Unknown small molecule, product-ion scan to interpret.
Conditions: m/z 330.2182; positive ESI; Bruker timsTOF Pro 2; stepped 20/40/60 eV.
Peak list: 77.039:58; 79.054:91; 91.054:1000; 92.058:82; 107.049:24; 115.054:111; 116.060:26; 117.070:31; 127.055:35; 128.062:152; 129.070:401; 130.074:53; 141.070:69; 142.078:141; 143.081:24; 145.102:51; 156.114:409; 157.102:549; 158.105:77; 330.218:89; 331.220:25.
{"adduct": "[M+H]+", "formula": "C19H27N3O2", "groups": "alcohol, secondary amine, benzene ring", "smiles": "CC(C)(C)c1nc(CNC(c2ccccc2)C2(CO)CCC2)no1"}
